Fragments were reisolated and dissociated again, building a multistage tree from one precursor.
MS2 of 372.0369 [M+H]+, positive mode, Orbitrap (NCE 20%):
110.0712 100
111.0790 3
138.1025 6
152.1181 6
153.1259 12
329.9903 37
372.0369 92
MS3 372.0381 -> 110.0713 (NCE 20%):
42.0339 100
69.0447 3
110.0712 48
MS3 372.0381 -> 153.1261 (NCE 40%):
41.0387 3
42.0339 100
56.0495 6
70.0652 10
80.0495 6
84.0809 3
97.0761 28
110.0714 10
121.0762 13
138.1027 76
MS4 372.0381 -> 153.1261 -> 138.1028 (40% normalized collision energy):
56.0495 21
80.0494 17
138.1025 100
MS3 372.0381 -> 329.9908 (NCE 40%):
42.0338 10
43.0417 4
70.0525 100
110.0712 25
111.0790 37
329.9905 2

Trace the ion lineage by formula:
C14H19BrN3O2S+ -(C9H11BrO2S)-> C5H8N3+
C14H19BrN3O2S+ -(C6H4BrO2S)-> C8H15N3+ -(CH3)-> C7H12N3+
C14H19BrN3O2S+ -(C3H6)-> C11H13BrN3O2S+
FORMULA: C14H18BrN3O2S
SMILES: N(c1c(C)nn(C(C)C)c1C)S(=O)(=O)c1ccc(Br)cc1
